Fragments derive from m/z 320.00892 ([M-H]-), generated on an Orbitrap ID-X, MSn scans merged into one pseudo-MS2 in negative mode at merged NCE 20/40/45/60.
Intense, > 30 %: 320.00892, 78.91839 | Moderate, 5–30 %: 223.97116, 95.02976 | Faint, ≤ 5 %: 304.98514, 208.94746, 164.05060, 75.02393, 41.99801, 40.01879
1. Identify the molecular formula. C15H13BrFNO
2. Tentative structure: CC(NC(=O)c1ccc(F)cc1)c1ccc(Br)cc1
